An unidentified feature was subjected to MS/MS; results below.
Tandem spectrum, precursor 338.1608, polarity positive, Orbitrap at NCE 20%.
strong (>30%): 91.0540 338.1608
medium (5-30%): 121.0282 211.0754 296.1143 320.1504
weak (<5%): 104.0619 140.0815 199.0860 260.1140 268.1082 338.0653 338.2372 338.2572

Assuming [M+H]+, subtracting the adduct gives 338.1608 - 1.0073 = 337.1535 Da for the neutral.
With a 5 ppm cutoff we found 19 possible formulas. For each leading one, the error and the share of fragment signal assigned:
C18H19N5O2 -1.0 ppm, 100%
C9H21FN9O2P -1.4 ppm, 100%
C13H20ClN9 +1.5 ppm, 93%
C10H21ClFN9O -1.9 ppm, 100%
C13H22F3N5S -3.8 ppm, 85%
Equal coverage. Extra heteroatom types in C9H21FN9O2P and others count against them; C18H19N5O2 stands (-1.0 ppm, RDBE 12).
Proposed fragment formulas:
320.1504 C18H18N5O+, loss of water (H2O)
296.1143 C15H14N5O2+, loss of propene (C3H6)
211.0754 C14H11O2+, loss of C4H9N5
121.0282 C7H5O2+, loss of C11H15N5
91.0540 C7H7+, loss of C11H13N5O2; benzyl/tropylium
Correct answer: CCCn1nnc(NC(=O)c2cccc(OCc3ccccc3)c2)n1 with formula C18H19N5O2
